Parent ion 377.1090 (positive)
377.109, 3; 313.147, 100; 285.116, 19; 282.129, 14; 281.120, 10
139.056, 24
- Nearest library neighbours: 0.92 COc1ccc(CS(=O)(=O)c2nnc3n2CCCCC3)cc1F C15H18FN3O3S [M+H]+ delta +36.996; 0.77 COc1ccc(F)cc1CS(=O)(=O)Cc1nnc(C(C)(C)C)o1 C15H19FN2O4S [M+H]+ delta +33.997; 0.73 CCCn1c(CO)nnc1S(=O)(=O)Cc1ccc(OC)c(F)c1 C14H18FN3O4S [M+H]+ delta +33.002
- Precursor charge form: [M+H]+
- Write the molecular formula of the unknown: C17H17FN4O3S
- Give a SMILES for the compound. CCn1c(-c2ccccn2)nnc1S(=O)(=O)Cc1ccc(OC)c(F)c1
- Instrument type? Bruker timsTOF Pro 2
- Energy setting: 20 eV
- Collision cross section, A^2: 181.1
